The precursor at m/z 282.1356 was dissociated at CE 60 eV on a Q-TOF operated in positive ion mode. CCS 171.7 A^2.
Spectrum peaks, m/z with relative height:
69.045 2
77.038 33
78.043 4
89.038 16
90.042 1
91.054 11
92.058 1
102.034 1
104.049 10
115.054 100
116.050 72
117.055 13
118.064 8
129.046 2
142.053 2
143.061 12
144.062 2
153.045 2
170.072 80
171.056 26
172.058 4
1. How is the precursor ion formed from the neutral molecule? [M+H]+
2. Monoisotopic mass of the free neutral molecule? 281.1277
3. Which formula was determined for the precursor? C15H16N5O+
4. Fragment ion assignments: 171.056 C10H7N2O+, 170.072 C10H8N3+, 143.061 C9H7N2+, 77.038 C6H5+
5. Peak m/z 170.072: C10H8N3+
6. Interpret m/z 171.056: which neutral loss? C5H9N3
7. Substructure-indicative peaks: 77.038 = phenyl
8. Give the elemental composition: C15H15N5O
9. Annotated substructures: amide; benzene ring; imidazole; pyrazole
10. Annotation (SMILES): O=C(NCCn1ccnc1)c1cc(-c2ccccc2)[nH]n1
